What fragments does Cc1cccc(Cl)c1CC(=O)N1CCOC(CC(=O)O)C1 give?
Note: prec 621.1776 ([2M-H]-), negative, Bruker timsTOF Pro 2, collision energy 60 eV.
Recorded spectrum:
High [above 30% of base peak] at m/z 139.0315 [C8H8Cl-] 144.0660 [C6H10NO3-].
Mid [5-30%] at m/z 165.0116 [C9H6ClO-].
Ion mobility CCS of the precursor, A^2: 237.6
